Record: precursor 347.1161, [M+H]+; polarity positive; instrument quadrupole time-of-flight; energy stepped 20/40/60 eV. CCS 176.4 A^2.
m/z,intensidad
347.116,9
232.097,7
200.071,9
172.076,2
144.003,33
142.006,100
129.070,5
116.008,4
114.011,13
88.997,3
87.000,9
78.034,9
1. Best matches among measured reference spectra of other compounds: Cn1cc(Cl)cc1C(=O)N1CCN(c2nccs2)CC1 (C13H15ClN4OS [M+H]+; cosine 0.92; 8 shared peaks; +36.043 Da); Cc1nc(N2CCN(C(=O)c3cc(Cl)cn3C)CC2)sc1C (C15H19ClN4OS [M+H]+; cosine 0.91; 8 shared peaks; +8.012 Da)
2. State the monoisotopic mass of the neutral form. 346.1084
3. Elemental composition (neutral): C18H19ClN2O3
4. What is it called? rac-methyl (3R,4R)-1-(4-chloro-1-methyl-1H-pyrrole-2-carbonyl)-4-phenylpyrrolidine-3-carboxylate
5. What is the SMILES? COC(=O)C1CN(C(=O)c2cc(Cl)cn2C)CC1c1ccccc1
